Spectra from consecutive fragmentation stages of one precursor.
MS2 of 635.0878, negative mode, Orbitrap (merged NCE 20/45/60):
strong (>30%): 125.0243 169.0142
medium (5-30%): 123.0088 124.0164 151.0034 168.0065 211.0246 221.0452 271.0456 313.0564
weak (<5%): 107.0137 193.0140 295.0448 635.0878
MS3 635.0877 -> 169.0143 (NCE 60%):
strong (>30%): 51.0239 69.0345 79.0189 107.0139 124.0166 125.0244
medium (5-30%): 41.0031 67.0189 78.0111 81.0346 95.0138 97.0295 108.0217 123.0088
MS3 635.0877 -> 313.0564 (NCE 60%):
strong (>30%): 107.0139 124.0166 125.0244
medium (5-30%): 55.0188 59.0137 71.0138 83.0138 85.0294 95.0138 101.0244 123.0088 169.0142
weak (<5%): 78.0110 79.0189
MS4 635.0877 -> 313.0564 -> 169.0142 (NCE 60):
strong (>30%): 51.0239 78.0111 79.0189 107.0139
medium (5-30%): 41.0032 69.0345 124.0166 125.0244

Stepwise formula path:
C27H23O18- -(C20H18O13)-> C7H5O5-
C27H23O18- -(C14H10O9)-> C13H13O9- -(C6H8O4)-> C7H5O5-
Question: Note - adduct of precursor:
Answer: [M-H]-
Question: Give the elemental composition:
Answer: C27H24O18
Question: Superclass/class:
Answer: Phenylpropanoids and polyketides > Tannins
Question: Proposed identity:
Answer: 1,3,6-Tris-o-(3,4,5-trihydroxybenzoyl)hexopyranose
Question: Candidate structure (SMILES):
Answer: O=C(OCC1OC(OC(=O)c2cc(O)c(O)c(O)c2)C(O)C(OC(=O)c2cc(O)c(O)c(O)c2)C1O)c1cc(O)c(O)c(O)c1
